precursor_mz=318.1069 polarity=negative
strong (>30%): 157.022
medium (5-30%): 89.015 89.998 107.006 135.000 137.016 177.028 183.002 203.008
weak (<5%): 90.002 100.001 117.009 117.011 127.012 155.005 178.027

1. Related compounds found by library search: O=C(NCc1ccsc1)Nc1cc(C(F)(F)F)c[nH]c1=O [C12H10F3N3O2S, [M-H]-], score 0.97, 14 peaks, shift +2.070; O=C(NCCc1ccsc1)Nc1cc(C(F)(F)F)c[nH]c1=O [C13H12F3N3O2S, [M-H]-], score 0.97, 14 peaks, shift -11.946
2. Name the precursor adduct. [M-H]-
3. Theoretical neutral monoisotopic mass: 319.1144
4. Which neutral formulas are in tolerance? C13H16F3N3O3 (-0.6 ppm), C8H19F2N5O4S (+5.0 ppm), C9H20F3N5S2 (+9.3 ppm); 49 CHNOPSFCl formulas within 10 ppm
5. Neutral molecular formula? C13H16F3N3O3
6. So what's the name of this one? 1-[(oxan-3-yl)methyl]-3-[2-oxo-5-(trifluoromethyl)-1,2-dihydropyridin-3-yl]urea
7. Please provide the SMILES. O=C(NCC1CCCOC1)Nc1cc(C(F)(F)F)c[nH]c1=O
8. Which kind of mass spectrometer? Bruker timsTOF Pro 2
9. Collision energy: 60 eV
10. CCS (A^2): 170.1
